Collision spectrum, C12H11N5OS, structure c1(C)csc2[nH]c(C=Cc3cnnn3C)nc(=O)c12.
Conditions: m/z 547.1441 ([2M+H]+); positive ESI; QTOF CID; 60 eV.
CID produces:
140.017:8 150.036:9 172.062:7 178.029:6 187.033:11 204.034:26 205.043:100 216.031:8 217.044:30 274.076:47
CCS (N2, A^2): 243.2
